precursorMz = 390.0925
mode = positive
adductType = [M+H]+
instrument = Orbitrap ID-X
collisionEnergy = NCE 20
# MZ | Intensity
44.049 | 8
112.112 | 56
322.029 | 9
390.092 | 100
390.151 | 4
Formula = C16H24INO2
Fragments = 322.029 C11H17INO2+; 112.112 C7H14N+; 44.049 C2H6N+
Name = N-cyclopentyl-N-{2-[2-(2-iodo-4-methylphenoxy)ethoxy]ethyl}amine
Smiles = Cc1ccc(OCCOCCNC2CCCC2)c(I)c1
